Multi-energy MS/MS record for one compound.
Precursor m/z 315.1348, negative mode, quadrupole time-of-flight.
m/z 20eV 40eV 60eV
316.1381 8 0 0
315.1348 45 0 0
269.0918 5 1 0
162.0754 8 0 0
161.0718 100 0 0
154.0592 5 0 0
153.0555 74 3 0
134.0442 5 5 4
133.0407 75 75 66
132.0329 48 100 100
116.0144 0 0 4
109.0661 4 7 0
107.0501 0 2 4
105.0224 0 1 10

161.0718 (C9H9N2O-) is most intense at low collision energy but is overtaken by 132.0329 (C7H4N2O-) at high collision energy.
1. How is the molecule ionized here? [M-H]-
2. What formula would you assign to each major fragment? 161.0718 C9H9N2O-; 153.0555 C8H9O3-; 133.0407 C7H5N2O-; 132.0329 C7H4N2O-
3. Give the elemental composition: C17H20N2O4
4. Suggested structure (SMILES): CCOc1ccc(C#N)cc1NC(=O)CC1(C(=O)O)CCCC1
